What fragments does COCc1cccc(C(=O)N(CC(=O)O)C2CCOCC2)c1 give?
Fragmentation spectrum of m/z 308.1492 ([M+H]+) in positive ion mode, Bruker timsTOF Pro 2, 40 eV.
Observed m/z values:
strong (>30%): 89.0388 [C7H5+] 121.0654 [C8H9O+] 149.0604 [C9H9O2+]
medium (5-30%): 77.0384 [C6H5+] 91.0544 [C7H7+] 119.0496 [C8H7O+]
CCS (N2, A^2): 171.0
